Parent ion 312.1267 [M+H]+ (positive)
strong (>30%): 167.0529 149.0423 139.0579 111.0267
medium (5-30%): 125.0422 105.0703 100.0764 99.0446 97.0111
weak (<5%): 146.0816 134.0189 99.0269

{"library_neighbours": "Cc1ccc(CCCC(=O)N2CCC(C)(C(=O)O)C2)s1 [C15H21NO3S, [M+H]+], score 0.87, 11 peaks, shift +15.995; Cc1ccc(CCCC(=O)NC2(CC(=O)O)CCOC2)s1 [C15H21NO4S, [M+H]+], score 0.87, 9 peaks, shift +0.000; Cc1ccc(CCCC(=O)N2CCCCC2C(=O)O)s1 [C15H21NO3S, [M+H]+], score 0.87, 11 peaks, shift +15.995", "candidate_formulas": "C15H21NO4S (+0.9 ppm), C11H20F2N3O3P (-5.2 ppm), C11H21NO9 (-7.1 ppm), C15H22ClN3S (-9.2 ppm); 36 CHNOPSFCl formulas within 10 ppm", "formula": "C15H21NO4S", "smiles": "Cc1ccc(CCCC(=O)NC2(C(=O)O)CCOCC2)s1", "instrument": "Bruker timsTOF Pro 2", "collision_energy": "40 eV", "ccs": "249.4"}
